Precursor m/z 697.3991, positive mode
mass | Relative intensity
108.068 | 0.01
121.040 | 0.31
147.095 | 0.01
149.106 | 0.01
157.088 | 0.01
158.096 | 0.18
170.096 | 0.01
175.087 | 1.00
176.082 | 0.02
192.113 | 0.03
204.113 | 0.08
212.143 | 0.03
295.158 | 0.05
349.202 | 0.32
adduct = [2M+H]+
formula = C21H24N4O
fragments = 349.202 C21H25N4O+, 175.087 C10H11N2O+, 121.040 C6H5N2O+
smiles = Cc1ccc2[nH]cc(CCNC(=O)c3ccc(NCC4CC4)nc3)c2c1
instrument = Bruker timsTOF Pro 2
collision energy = 60 eV
ccs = 265.0
